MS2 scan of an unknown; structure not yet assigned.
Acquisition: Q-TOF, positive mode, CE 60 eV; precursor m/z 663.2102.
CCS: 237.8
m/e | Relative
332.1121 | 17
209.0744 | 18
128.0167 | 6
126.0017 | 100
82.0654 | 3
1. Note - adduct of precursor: [2M+H]+
2. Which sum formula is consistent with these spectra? C13H21N3O3S2
3. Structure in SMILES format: CCCS(=O)(=O)NC1CCN(C(=O)c2csnc2C)CC1
